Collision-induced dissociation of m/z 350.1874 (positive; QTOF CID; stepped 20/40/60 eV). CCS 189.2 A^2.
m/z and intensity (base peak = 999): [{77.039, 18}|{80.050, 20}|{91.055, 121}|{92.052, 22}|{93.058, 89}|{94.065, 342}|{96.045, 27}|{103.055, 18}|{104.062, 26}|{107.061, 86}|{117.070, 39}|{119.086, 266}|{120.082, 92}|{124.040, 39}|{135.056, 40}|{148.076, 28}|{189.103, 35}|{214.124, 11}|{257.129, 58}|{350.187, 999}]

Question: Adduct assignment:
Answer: [M+H]+
Question: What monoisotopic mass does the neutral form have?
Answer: 349.1790
Question: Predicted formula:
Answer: C21H23N3O2
Question: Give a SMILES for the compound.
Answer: c1(CN(Cc2ccc(CC)cc2)C(=O)c2oc(C)nc2C)cccnc1
